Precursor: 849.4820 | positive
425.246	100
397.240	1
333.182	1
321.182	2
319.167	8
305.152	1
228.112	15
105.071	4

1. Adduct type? [2M+H]+
2. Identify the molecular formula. C26H28N6
3. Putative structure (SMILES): Cc1ccccc1Cn1c(-c2ccccn2)nnc1N1CCN(Cc2ccccc2)CC1
4. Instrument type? Bruker timsTOF Pro 2
5. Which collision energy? 20/40/60 eV combined
6. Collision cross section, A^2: 295.2
